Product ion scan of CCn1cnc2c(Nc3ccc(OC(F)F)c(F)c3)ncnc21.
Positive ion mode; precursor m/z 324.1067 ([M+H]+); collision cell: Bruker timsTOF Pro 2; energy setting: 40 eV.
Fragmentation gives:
- Major, over 30%: 228.0685 [C11H7FN5+],229.0752,246.0789 [C11H9FN5O+],256.0997 [C13H11FN5+],296.0758 [C12H9F3N5O+]
- Moderate, 5 to 30%: 201.0580,208.0621 [C11H6N5+],245.0709 [C11H8FN5O+],256.0634 [C12H7FN5O+],257.1018,274.1102 [C13H13FN5O+],324.1073 [C14H13F3N5O+]
